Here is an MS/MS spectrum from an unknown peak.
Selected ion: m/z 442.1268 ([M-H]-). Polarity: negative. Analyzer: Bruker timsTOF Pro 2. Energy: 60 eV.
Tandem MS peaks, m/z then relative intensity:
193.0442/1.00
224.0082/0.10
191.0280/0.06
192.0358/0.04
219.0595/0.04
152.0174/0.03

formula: C22H25N3O3S2
smiles: Cc1sc2nc(CSC(C)C(=O)NC3(CO)Cc4ccccc4C3)[nH]c(=O)c2c1C
